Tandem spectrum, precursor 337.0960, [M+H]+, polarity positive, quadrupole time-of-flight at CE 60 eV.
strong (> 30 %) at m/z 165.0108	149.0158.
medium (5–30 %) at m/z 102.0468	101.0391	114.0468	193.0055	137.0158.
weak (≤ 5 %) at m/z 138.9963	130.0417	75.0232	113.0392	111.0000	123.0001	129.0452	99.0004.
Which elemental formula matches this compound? C16H17ClN2O4. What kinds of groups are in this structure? amide; benzene ring; morpholine; aryl chloride. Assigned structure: CNC(=O)C1CN(C(=O)C2=Cc3cc(Cl)ccc3OC2)CCO1.
